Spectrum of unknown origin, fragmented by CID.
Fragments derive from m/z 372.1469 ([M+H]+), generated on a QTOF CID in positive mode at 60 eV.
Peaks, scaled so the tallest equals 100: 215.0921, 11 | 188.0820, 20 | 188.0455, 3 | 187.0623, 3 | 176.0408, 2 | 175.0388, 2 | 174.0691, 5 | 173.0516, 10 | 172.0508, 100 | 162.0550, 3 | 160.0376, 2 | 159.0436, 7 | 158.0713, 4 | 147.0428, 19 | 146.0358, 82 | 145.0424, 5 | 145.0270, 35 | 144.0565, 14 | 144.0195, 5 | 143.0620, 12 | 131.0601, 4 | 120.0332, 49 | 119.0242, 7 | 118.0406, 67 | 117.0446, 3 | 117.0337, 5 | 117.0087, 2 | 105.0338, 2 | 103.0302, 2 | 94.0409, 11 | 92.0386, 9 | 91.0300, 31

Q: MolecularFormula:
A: C18H18FN5O3
Q: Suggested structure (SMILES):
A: CCC(CNC(=O)c1ccnc2c(C(N)=O)cnn12)Oc1ccccc1F
Q: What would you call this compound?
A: N7-[2-(2-fluorophenoxy)butyl]pyrazolo[1,5-a]pyrimidine-3,7-dicarboxamide
